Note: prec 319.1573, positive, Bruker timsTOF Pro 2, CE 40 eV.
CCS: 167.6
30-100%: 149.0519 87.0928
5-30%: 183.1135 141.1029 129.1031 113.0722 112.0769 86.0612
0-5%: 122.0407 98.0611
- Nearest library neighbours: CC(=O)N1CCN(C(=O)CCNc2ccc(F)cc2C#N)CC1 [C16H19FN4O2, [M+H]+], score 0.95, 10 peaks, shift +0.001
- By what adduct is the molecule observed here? [M+H]+
- Mass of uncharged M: 318.1492
- Formula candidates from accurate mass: C16H19FN4O2 (+2.6 ppm), C19H18N4O (+6.2 ppm), C13H20F6N2 (-9.6 ppm); 36 CHNOPSFCl formulas within 10 ppm
- Elemental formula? C16H19FN4O2
- Which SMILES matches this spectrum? CC(=O)N1CCN(C(=O)CCNc2cccc(F)c2C#N)CC1
